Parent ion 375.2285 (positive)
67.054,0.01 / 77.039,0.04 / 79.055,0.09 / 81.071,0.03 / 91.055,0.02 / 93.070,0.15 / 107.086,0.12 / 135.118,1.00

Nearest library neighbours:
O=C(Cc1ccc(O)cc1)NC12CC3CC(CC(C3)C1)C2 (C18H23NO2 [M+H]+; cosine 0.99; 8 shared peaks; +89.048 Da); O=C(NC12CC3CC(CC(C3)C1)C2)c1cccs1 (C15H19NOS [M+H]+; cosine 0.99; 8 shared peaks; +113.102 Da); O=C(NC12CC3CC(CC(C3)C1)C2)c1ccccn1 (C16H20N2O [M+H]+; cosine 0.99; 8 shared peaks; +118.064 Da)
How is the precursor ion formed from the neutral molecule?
[M+H]+
MONOISOTOPIC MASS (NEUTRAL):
374.2206
Deduce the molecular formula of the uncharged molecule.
C21H30N2O4
Peak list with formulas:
135.118 C10H15+; 107.086 C8H11+; 93.070 C7H9+; 81.071 C6H9+; 79.055 C6H7+
Equivalents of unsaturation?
8
Elucidated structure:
O=C(N1CCN(C(=O)C2(C(=O)O)CCC2)CC1)C12CC3CC(CC(C3)C1)C2
Best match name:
1-[4-(adamantane-1-carbonyl)piperazine-1-carbonyl]cyclobutane-1-carboxylic acid
Instrument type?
Bruker timsTOF Pro 2
CE:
60 eV
Collision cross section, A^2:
190.9
